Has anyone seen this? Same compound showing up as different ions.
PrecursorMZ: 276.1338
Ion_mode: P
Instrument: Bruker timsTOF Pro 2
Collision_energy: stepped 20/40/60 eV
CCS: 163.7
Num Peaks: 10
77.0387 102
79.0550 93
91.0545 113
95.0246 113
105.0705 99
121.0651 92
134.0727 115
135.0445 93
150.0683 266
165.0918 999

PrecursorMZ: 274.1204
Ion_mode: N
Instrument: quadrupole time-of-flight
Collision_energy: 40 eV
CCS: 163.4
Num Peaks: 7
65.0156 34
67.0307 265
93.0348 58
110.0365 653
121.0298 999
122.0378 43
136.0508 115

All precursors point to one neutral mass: 275.1265 from 276.1338 as [M+H]+; 275.1277 from 274.1204 as [M-H]-.
Q: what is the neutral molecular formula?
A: C14H17N3O3
Q: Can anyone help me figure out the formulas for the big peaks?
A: from the [M-H]- precursor, 136.0508 C6H6N3O-; 121.0298 C7H5O2-; 110.0365 C4H4N3O-; 93.0348 C6H5O-; 67.0307 C3H3N2-
Q: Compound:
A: N-[2-(3,4-dimethoxyphenyl)ethyl]-1H-pyrazole-3-carboxamide
Q: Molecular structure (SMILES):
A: COc1ccc(CCNC(=O)c2cc[nH]n2)cc1OC
